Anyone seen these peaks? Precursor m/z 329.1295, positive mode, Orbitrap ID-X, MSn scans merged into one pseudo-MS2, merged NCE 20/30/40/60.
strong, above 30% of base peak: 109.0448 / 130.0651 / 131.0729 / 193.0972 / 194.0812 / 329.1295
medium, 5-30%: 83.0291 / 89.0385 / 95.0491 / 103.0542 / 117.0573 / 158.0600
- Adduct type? [M+H]+
- Monoisotopic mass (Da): 328.1223
- What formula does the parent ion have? C18H18FN2O3+
- Fragment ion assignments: 193.0972 C10H13N2O2+; 131.0729 C9H9N+; 130.0651 C9H8N+; 117.0573 C8H7N+; 109.0448 C7H6F+
- Suggest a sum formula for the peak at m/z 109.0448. C7H6F+
- What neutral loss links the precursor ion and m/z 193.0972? C8H5FO
- Are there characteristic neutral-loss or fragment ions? 109.0448 = fluorobenzyl
- Based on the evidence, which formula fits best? C18H17FN2O3
- Double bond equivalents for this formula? 11
- Which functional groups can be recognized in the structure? carboxylic acid, amide, benzene ring, pyridine, aryl fluoride
- Molecular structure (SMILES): O=C(Cc1ccc(F)cc1)NCc1ccc(C(=O)O)c(C2CC2)n1
